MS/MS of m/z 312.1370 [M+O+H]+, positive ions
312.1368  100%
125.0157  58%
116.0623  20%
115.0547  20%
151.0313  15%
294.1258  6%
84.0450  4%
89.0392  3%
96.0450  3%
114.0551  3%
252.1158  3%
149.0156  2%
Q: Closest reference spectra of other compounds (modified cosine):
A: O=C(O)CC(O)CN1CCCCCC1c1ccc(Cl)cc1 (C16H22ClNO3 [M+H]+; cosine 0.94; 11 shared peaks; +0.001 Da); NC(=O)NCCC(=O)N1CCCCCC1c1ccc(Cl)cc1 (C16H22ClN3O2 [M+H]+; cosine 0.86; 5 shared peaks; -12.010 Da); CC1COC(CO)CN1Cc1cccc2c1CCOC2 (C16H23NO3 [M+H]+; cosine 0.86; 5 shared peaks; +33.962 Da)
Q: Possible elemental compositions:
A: C13H23ClFNO3 (-0.8 ppm), C14H21N3O2S (-2.2 ppm), C14H18FN3O3 (+5.4 ppm), C11H20ClF2N5 (-9.2 ppm), C17H17N3O2 (+9.3 ppm); 25 CHNOPSFCl formulas within 10 ppm
Q: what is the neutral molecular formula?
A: C14H21N3O2S
Q: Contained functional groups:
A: amide; lactam; thiazole
Q: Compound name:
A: 2-(2-oxopyrrolidin-1-yl)-N-(propan-2-yl)-N-[2-(1,3-thiazol-2-yl)ethyl]acetamide
Q: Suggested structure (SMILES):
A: C(C(=O)N(CCc1nccs1)C(C)C)N1CCCC1=O
Q: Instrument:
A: Bruker timsTOF Pro 2
Q: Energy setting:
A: 20/40/60 eV combined
Q: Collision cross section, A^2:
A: 172.2
